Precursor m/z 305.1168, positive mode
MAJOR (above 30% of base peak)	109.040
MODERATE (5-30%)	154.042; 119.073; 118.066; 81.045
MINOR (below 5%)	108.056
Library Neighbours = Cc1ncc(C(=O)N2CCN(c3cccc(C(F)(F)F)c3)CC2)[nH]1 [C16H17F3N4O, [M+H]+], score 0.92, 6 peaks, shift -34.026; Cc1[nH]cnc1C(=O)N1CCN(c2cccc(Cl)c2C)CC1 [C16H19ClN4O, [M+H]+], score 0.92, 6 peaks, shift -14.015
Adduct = [M+H]+
Candidate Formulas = C15H17ClN4O (+1.4 ppm), C13H22ClN2O2P (-4.0 ppm), C13H21O6P (+6.4 ppm), C11H23F2O3PS (+7.1 ppm), C8H13F5N6O (+8.0 ppm); 53 CHNOPSFCl formulas within 10 ppm
Formula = C15H17ClN4O
Precursor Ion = C15H18ClN4O+
Fragments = 118.066 C8H8N+; 109.040 C5H5N2O+; 81.045 C4H5N2+
Smiles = Cc1nc(C(=O)N2CCN(c3ccc(Cl)cc3)CC2)c[nH]1
Instrument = Bruker timsTOF Pro 2
Collision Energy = 60 eV
Ccs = 177.3
